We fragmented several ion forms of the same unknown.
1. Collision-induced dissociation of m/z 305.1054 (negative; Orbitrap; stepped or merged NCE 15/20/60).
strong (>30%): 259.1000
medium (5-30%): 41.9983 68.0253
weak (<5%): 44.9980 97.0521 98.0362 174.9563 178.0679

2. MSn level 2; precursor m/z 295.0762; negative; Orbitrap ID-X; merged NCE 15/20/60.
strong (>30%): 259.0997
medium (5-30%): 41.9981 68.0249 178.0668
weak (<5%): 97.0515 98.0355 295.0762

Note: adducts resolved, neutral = 260.1072 from 305.1054 as [M+HCOO]-, 260.1068 from 295.0762 as [M+Cl]-.
formula: C13H13FN4O
fragments: from the [M+Cl]- precursor, 259.0997 C13H12FN4O-; 178.0668 C10H9FNO-; 68.0249 C2H2N3-; 41.9981 CNO-
smiles: O=C(NCc1ncn[nH]1)C1CC1c1ccc(F)cc1
